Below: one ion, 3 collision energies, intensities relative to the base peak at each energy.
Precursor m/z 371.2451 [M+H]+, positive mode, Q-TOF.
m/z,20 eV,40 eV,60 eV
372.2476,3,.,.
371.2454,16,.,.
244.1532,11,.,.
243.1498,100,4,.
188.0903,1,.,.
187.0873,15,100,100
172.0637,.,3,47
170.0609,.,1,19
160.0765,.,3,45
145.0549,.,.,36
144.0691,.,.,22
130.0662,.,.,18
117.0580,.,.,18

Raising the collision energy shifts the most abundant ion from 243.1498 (C15H19N2O+) to 187.0873 (C11H11N2O+).
Q: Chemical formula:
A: C21H30N4O2
Q: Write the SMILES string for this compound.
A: C(N)(=O)CC1CCN(Cc2cn(C(C)(C)C)nc2-c2cccc(OC)c2)C1
Q: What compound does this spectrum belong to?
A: 2-(1-{[1-tert-butyl-3-(3-methoxyphenyl)-1H-pyrazol-4-yl]methyl}pyrrolidin-3-yl)acetamide
